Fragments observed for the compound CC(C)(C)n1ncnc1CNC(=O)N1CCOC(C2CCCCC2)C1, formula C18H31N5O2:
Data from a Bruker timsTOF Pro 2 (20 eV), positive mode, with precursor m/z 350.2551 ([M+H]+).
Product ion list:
strong (>30%): 125.0464 [C4H5N4O+] 170.1547 [C10H20NO+] 181.1092 [C8H13N4O+] 294.1931 [C14H24N5O2+]
medium (5-30%): 350.2555 [C18H32N5O2+]
weak (<5%): 196.1340 [C11H18NO2+]
Collision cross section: 196.0
